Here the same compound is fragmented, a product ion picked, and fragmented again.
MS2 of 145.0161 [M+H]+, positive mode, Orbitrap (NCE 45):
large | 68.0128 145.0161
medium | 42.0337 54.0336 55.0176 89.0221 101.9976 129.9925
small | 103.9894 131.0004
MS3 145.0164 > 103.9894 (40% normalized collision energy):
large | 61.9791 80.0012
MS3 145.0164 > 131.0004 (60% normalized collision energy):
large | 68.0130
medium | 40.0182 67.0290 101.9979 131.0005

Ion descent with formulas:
C5H6ClN2O+ -(C2H3N)-> C3H3ClNO+
C5H6ClN2O+ -(CH2)-> C4H4ClN2O+
Formula: C5H5ClN2O
Smiles: COc1cnnc(Cl)c1
Name: 3-CHLORO-5-METHOXYPYRIDAZINE
